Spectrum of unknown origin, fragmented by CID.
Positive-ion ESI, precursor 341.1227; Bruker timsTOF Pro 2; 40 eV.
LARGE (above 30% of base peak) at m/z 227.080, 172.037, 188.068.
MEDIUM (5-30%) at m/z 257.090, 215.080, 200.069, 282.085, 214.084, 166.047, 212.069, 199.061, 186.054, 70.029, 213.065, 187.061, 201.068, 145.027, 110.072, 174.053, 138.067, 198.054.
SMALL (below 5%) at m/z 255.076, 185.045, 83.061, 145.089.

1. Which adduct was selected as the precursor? [M+H]+
2. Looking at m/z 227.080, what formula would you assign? C11H10F3N2+
3. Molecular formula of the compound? C15H15F3N4O2
4. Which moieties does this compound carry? amide; aniline nitrogen; benzene ring; piperazine; trifluoromethyl
5. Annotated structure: Cc1nc(C(=O)N2CCN(c3cccc(C(F)(F)F)c3)CC2)no1
